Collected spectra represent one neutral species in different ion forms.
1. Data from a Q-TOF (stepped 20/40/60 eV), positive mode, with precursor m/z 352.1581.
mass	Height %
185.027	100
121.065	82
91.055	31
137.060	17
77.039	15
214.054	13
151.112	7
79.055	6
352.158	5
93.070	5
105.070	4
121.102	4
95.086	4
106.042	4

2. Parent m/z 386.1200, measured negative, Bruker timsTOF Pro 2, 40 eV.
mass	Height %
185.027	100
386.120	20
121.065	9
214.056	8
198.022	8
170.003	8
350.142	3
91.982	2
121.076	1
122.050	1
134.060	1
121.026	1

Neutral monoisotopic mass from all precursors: 351.1508 from 352.1581 as [M+H]+, 351.1506 from 386.1200 as [M+Cl]-.
1. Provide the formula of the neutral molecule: C18H25NO4S
2. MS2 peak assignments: from the [M+H]+ precursor, 214.054 C9H12NO3S+, 185.027 C8H9O3S+, 121.065 C8H9O+, 91.055 C7H7+, 77.039 C6H5+
3. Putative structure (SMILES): COc1ccc(S(=O)(=O)N2CC3(CCOCC3)C2C2CC2)c(C)c1
